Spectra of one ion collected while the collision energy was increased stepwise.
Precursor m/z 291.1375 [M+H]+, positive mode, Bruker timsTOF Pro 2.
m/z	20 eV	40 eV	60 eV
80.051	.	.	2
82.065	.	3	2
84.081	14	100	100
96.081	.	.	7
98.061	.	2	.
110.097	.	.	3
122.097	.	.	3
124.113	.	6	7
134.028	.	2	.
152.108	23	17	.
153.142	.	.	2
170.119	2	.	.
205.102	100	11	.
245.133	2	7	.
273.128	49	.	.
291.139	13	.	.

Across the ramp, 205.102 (C8H17N2O2S+) is the base peak at the low end and 84.081 (C5H10N+) at the high end.
Formula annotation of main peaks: 273.128 C12H21N2O3S+; 205.102 C8H17N2O2S+; 152.108 C9H14NO+; 84.081 C5H10N+. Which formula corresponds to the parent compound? C12H22N2O4S. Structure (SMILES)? CC(C)(O)C(=O)N1CCCC(N2CCCS2(=O)=O)C1. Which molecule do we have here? 2-[1-(2-hydroxy-2-methylpropanoyl)piperidin-3-yl]-1lambda6,2-thiazolidine-1,1-dione.
